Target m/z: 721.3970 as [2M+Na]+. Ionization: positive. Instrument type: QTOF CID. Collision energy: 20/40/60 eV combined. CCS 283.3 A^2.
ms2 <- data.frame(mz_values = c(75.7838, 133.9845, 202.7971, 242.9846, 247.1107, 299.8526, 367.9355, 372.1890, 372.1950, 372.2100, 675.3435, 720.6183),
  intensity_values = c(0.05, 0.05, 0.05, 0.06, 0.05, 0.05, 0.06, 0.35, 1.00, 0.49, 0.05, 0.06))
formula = C23H27NO2
groups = amide, alcohol, benzene ring, piperidine
smiles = O=C(C1CC1c1ccccc1)N1CCC(CO)(Cc2ccccc2)CC1
name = {4-benzyl-1-[(1S,2S)-2-phenylcyclopropanecarbonyl]piperidin-4-yl}methanol
